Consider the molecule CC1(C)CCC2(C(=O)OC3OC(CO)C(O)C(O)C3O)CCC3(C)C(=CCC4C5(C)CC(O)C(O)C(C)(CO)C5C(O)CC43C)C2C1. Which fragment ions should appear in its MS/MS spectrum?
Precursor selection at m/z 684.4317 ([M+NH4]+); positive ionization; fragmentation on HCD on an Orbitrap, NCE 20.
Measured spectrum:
strong (>30%): 405.3159 451.3212 469.3308
medium (5-30%): 217.1588 247.1696 423.3270 433.3108 439.3208
